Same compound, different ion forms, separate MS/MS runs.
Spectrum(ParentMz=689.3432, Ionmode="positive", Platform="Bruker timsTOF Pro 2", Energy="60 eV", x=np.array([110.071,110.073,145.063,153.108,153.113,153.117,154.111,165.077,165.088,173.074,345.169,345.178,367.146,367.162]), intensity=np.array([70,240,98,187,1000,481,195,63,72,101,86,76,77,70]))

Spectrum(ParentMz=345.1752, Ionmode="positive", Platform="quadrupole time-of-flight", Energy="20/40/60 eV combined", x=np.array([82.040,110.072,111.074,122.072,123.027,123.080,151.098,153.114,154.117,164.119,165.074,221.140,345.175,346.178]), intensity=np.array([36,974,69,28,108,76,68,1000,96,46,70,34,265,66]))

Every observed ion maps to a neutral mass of 344.1680 from 689.3432 as [2M+H]+, 344.1679 from 345.1752 as [M+H]+.
- What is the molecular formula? C18H24N4OS
- List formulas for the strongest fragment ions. from the [2M+H]+ precursor, 165.077 C7H9N4O+; 153.113 C7H13N4+; 110.071 C5H8N3+
- Enter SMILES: CC(C)C(Sc1ccccc1)C(=O)N(C)Cc1nnc2n1CCC2
